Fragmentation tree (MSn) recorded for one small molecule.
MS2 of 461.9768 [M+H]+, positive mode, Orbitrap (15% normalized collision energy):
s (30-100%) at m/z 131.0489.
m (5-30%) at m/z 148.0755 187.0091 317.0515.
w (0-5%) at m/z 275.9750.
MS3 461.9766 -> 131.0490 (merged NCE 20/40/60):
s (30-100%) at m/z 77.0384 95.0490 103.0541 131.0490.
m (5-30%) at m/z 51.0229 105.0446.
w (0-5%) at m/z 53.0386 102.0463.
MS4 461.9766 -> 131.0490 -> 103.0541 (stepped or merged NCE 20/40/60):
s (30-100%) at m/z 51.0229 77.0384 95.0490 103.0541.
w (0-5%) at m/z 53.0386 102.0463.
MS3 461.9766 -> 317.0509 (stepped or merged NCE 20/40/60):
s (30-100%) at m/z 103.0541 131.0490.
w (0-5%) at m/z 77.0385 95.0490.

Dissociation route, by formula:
C18H16Cl4N3OS+ -(C9H9Cl4N3S)-> C9H7O+ -(CO)-> C8H7+
formula: C18H15Cl4N3OS
smiles: O=C(C=Cc1ccccc1)NC(NC(=S)Nc1ccc(Cl)cc1)C(Cl)(Cl)Cl
